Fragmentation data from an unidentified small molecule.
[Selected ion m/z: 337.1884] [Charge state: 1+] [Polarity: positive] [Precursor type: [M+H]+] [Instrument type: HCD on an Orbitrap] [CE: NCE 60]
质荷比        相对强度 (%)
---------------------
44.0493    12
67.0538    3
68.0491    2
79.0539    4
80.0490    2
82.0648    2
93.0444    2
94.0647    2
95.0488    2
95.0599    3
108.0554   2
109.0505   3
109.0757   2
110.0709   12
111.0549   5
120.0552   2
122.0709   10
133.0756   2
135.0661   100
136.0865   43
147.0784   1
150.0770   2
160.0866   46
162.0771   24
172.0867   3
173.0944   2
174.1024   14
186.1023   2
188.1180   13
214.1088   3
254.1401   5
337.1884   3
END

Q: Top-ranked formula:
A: C17H20N8
Q: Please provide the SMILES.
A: Cc1ccnc(N2CC3CN(c4cc(C)nc5ncnn45)CC3C2)n1
